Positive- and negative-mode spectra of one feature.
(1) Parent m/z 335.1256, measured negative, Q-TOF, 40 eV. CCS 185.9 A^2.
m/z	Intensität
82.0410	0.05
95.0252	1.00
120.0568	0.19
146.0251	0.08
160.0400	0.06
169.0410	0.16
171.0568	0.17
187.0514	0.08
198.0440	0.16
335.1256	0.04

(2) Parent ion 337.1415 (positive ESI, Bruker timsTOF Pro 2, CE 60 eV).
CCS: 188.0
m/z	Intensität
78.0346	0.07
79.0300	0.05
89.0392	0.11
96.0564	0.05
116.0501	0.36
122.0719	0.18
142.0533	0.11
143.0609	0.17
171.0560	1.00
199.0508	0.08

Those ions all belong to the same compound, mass 336.1329 from 335.1256 as [M-H]-, 336.1342 from 337.1415 as [M+H]+.
1. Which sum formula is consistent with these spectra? C17H16N6O2
2. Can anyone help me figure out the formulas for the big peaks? from the [M+H]+ precursor, 171.0560 C10H7N2O+, 143.0609 C9H7N2+, 142.0533 C9H6N2+, 122.0719 C6H8N3+, 116.0501 C8H6N+
3. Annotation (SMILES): O=C(NC1CCc2ncnn2C1)c1cccc(Oc2cnccn2)c1
